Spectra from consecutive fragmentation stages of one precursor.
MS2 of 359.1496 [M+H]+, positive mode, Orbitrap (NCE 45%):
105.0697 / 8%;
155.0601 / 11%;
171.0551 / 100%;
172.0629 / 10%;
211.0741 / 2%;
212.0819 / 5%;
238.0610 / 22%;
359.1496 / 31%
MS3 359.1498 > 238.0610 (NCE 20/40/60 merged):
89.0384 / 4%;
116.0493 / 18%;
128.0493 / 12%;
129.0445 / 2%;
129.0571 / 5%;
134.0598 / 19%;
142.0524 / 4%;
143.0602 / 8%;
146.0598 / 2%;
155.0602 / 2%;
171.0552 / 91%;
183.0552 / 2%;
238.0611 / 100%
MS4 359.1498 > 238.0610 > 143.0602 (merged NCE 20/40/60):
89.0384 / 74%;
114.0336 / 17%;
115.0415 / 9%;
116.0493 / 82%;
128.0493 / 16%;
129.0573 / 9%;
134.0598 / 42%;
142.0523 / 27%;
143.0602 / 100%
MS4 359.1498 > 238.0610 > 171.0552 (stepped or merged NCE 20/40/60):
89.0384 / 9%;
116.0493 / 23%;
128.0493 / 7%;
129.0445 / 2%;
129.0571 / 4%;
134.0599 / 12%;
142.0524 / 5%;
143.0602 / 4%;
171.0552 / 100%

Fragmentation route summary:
C21H19N4O2+ -(C8H11N)-> C13H8N3O2+
{"formula": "C21H18N4O2", "smiles": "N(CCc1ccccc1)C(=O)Cc1nnc(-c2ccc3ncccc3c2)o1"}
